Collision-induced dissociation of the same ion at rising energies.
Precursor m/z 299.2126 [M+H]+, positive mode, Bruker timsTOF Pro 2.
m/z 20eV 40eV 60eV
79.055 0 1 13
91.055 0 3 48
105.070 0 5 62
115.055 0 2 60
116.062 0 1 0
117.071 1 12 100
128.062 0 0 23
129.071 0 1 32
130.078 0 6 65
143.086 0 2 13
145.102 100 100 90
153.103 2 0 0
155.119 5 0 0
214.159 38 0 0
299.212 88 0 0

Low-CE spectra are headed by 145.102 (C11H13+); high-CE spectra are headed by 117.071 (C9H9+).
Provide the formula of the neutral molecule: C19H26N2O. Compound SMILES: O=C(NC1CC1)C1CCCN1Cc1ccc2c(c1)CCCC2.
